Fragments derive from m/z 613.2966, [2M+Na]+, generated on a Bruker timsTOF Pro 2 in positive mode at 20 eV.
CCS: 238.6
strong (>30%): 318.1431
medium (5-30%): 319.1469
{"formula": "C14H21N3O4"}
